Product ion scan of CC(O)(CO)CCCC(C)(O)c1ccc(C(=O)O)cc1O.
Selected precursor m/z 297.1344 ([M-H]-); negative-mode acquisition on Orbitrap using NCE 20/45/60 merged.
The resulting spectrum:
mz_array <- c(65.0393, 93.0342, 135.0449, 137.0241, 161.0968, 179.0346, 205.0863, 279.1220, 297.1323)
intensity_array <- c(2, 85, 3, 28, 8, 6, 4, 2, 100)
